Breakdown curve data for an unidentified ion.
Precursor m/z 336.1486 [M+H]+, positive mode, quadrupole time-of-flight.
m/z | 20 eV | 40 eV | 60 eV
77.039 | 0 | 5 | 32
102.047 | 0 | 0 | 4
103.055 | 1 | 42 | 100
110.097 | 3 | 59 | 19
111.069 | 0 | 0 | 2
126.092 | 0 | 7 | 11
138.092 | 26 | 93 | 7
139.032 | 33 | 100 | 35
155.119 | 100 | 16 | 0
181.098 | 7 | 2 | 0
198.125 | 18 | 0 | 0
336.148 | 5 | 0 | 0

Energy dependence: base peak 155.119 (C8H15N2O+) at low CE -> 103.055 (C8H7+) at high CE.
1. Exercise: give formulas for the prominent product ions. 198.125 C9H16N3O2+, 155.119 C8H15N2O+, 139.032 C8H8Cl+, 138.092 C8H12NO+, 126.092 C7H12NO+, 110.097 C7H12N+, 103.055 C8H7+, 77.039 C6H5+
2. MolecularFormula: C17H22ClN3O2
3. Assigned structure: CC(NC(=O)NCc1nc(C(C)(C)C)co1)c1ccc(Cl)cc1
